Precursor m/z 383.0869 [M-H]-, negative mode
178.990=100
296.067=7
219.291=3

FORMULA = C17H16ClF3N4O
PRECURSOR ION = C17H15ClF3N4O-
SMILES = O=C(NCc1nnc(C2CC2)n1C1CC1)c1ccc(Cl)c(C(F)(F)F)c1
INSTRUMENT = Bruker timsTOF Pro 2
COLLISION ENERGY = 40 eV
CCS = 207.0
